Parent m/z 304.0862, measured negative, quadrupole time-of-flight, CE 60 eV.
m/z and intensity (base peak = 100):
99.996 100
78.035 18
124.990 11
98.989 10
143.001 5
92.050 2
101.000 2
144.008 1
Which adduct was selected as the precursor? [M-H]-
Empirical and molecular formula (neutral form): C15H16ClN3O2
Resolved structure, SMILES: O=C(NC1CCCOC1c1ccncc1)c1cc(Cl)c[nH]1
